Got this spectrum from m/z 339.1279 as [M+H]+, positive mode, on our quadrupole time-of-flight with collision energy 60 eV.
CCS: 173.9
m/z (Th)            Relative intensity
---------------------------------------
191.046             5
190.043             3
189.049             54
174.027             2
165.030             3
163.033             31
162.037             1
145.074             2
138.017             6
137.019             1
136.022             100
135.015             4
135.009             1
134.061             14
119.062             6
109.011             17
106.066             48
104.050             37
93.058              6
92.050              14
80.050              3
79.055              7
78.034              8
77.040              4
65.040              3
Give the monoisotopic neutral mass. 338.1201
Give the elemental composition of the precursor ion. C18H19N4OS+
For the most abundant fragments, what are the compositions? 189.049 C10H9N2S+; 106.066 C7H8N+; 104.050 C7H6N+
Composition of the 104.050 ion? C7H6N+
Loss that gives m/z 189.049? C8H10N2O
Q: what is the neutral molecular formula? C18H18N4OS
DBE: 12
Structural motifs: amide; pyridine; thiazole
Molecular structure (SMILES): c1cc(-c2csc(C(C)NC(=O)CCc3cccnc3)n2)ccn1
